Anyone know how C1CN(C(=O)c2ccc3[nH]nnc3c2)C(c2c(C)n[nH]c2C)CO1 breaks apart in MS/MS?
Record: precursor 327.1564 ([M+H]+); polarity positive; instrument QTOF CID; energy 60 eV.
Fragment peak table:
63.023	55
69.057	59	C4H7N+
90.034	990	C6H4N+
97.076	56	C5H9N2+
110.084	65	C6H10N2+
118.029	999	C7H4NO+
139.087	107	C7H11N2O+
146.035	189	C7H4N3O+
